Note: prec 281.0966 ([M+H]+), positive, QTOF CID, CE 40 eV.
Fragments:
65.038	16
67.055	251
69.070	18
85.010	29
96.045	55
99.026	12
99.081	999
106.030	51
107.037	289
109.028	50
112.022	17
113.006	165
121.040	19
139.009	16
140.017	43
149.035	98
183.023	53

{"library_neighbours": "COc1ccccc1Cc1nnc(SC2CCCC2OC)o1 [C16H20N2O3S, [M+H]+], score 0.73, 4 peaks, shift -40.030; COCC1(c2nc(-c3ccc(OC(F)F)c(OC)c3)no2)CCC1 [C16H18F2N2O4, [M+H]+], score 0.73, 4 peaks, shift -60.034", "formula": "C13H16N2O3S", "fragments": "113.006 C5H5OS+, 99.081 C6H11O+, 67.055 C5H7+", "smiles": "COC1CCCC1Sc1nnc(-c2ccoc2C)o1"}
